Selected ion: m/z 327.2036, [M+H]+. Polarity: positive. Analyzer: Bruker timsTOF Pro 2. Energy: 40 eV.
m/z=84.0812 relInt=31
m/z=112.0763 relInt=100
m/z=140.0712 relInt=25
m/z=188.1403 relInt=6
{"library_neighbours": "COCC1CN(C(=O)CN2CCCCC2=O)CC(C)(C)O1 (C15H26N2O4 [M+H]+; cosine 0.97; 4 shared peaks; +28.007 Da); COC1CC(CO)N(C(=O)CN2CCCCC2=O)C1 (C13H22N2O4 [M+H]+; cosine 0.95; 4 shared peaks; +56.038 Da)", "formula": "C15H26N4O4", "smiles": "CN(CC(N)=O)CC1CN(C(=O)CN2CCCCC2=O)CCO1"}
